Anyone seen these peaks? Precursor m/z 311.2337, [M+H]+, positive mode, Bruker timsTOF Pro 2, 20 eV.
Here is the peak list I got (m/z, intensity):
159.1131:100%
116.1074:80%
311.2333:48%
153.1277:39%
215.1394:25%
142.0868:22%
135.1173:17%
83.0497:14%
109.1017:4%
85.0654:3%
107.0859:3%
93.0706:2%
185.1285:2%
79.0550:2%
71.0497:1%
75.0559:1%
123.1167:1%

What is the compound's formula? C17H30N2O3. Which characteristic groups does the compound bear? urea. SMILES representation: CN(C(=O)NC1CCOC2(CCCCC2)C1)C1CCOCC1.
